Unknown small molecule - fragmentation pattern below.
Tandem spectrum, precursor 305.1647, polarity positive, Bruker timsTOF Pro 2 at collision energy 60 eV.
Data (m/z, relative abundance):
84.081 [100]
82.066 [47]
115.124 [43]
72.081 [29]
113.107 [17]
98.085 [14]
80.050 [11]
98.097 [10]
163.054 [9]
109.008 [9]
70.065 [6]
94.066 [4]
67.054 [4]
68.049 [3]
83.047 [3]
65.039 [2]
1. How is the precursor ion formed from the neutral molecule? [M+H]+
2. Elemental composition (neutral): C12H24N4O3S
3. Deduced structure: CC1CN(C)CCN1C(=O)C1CCN(S(N)(=O)=O)CC1
4. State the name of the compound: 4-(2,4-dimethylpiperazine-1-carbonyl)piperidine-1-sulfonamide
